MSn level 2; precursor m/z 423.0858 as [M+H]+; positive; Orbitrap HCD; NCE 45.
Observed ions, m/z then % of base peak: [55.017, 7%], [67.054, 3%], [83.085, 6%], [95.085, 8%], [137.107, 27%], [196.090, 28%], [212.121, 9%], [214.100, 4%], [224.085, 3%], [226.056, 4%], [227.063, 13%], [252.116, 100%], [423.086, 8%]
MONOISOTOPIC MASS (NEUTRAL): 422.0776
What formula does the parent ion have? C18H24BrN4OS+
What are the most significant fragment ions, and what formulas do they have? 252.116 C12H18N3OS+, 212.121 C10H18N3S+, 196.090 C9H14N3S+
Identify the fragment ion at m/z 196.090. C9H14N3S+
Which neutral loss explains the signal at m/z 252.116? C6H6BrN
Give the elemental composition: C18H23BrN4OS
Total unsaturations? 9
Functional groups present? amide, thioether, benzene ring, aryl bromide
Any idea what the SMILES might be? N(C(=O)CSc1nnc(C2CCCCC2)n1CC)c1ccc(Br)cc1
What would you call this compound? N-(4-bromophenyl)-2-[(5-cyclohexyl-4-ethyl-4H-1,2,4-triazol-3-yl)sulfanyl]acetamide
